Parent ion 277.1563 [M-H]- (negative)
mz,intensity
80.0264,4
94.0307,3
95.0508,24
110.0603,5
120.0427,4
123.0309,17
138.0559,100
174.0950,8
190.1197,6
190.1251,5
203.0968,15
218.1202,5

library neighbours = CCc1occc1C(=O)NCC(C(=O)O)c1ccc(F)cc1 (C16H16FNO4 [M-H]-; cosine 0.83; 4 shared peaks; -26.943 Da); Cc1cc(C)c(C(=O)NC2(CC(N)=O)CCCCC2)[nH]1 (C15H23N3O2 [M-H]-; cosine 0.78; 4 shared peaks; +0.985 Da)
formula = C15H22N2O3
fragments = 203.0968 C12H13NO2-; 138.0559 C7H8NO2-; 123.0309 C6H5NO2-; 110.0603 C6H8NO-; 95.0508 C6H7O-
smiles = CCc1occc1C(=O)NC1(CC(N)=O)CCCCC1
instrument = Bruker timsTOF Pro 2
collision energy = 40 eV
ccs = 166.8
